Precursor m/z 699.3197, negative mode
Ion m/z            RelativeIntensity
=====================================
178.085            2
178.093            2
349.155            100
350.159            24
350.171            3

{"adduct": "[2M-H]-", "formula": "C21H22N2O3", "fragments": "349.155 C21H21N2O3-", "instrument": "Bruker timsTOF Pro 2", "collision_energy": "20 eV", "ccs": "258.9"}
